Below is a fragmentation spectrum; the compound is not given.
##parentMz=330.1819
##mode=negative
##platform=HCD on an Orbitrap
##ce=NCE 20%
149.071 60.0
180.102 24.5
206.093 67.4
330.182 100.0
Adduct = [M-H]-
Neutral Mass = 331.1896
Precursor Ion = C18H24N3O3-
Fragments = 206.093 C10H12N3O2-; 180.102 C10H14NO2-; 149.071 C8H9N2O-
Formula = C18H25N3O3
Rdbe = 8
Smiles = CNC(=O)c1ccc(NC(=O)CNC(=O)CCC2CCCC2)cc1
